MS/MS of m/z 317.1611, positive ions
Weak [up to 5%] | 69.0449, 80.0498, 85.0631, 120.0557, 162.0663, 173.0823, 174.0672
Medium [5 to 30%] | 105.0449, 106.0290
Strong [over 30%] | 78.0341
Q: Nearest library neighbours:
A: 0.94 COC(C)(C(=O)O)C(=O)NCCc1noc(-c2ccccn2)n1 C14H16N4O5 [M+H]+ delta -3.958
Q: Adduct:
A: [M+H]+
Q: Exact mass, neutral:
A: 316.1535
Q: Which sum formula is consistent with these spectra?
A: C16H20N4O3
Q: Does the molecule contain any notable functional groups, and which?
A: amide, pyridine
Q: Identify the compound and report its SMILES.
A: O=C(COC1CCCC1)NCCc1noc(-c2ccccn2)n1
Q: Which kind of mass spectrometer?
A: Bruker timsTOF Pro 2
Q: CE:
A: 60 eV
Q: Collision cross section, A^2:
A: 179.0
